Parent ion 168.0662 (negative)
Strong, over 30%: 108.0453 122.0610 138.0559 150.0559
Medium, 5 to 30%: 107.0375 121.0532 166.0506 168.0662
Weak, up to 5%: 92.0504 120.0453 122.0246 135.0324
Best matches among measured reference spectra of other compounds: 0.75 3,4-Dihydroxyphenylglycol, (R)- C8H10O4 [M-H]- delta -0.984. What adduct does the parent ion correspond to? [M-H]-. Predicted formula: C8H11NO3. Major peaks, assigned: 150.0559 C8H8NO2-; 138.0559 C7H8NO2-; 122.0610 C7H8NO-; 121.0532 C7H7NO-; 108.0453 C6H6NO-. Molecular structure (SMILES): Cc1ncc(CO)c(CO)c1O. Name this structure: pyridoxine. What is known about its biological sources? Homo sapiens, Escherichia coli. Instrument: Orbitrap ID-X, MSn scans merged into one pseudo-MS2. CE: NCE 20/30/40/60 merged.
